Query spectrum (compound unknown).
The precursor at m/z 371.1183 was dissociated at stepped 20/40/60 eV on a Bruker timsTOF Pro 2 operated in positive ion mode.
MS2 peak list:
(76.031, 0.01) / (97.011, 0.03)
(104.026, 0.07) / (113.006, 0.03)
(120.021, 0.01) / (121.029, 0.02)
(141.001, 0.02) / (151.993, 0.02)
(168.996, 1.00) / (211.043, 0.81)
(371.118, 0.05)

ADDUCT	[M+H]+
FORMULA	C18H18N4O3S
SMILES	c1ccc(-c2nnc[nH]2)cc1NC(=O)c1ccccc1S(=O)(=O)CCC
